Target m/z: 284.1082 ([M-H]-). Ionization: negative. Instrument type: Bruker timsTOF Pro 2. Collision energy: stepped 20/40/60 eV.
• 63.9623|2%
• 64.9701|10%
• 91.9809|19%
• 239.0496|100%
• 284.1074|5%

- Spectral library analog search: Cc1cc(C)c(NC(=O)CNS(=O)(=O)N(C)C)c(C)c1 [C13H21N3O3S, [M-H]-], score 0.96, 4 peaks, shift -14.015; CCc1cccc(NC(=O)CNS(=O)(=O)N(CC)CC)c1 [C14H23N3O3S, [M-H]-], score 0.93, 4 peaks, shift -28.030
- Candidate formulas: C12H19N3O3S (+2.7 ppm), C11H24ClNO3S (-3.7 ppm), C10H21FNO5P (+4.7 ppm), C13H20NO4P (+8.7 ppm); 28 CHNOPSFCl formulas within 10 ppm
- What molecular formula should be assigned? C12H19N3O3S
- Exercise: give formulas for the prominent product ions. 239.0496 C10H11N2O3S-; 91.9809 CH2NO2S-; 64.9701 HO2S-
- Can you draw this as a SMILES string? Cc1cccc(C)c1NC(=O)CNS(=O)(=O)N(C)C
